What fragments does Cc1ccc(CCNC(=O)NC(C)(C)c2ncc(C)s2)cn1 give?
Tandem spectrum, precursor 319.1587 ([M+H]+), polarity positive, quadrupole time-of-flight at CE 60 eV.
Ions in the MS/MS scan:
73.011 Th / 50 | 85.011 Th / 2 | 92.049 Th / 3 | 100.022 Th / 24 | 106.066 Th / 3 | 107.073 Th / 22 | 112.022 Th / 8 | 120.081 Th / 17 | 140.054 Th / 100 | 163.087 Th / 8
